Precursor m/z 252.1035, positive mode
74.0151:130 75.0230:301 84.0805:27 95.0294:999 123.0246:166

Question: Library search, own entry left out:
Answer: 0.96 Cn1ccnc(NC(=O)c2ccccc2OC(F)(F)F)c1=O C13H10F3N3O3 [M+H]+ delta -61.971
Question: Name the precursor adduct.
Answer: [M+H]+
Question: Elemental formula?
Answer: C13H14FNO3
Question: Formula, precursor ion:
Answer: C13H15FNO3+
Question: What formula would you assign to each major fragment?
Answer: 123.0246 C7H4FO+; 95.0294 C6H4F+; 75.0230 C6H3+
Question: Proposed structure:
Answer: O=C(O)C1CCCCN1C(=O)c1ccc(F)cc1
Question: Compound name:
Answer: 1-(4-fluorobenzoyl)piperidine-2-carboxylic acid
Question: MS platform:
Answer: Bruker timsTOF Pro 2
Question: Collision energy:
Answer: 60 eV
Question: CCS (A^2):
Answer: 151.3
